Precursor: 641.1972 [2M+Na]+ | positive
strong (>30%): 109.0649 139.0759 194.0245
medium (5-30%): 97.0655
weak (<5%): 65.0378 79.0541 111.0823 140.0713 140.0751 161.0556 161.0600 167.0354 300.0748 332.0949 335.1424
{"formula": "C15H19NO4S", "precursor_ion": "C30H38N2NaO8S2+", "fragments": "194.0245 C7H9NNaO2S+, 139.0759 C8H11O2+, 109.0649 C7H9O+", "smiles": "COCC(NS(=O)(=O)c1ccc(C)cc1)c1ccc(C)o1", "name": "N-[2-methoxy-1-(5-methylfuran-2-yl)ethyl]-4-methylbenzene-1-sulfonamide", "instrument": "Bruker timsTOF Pro 2", "collision_energy": "60 eV", "ccs": "246.6"}
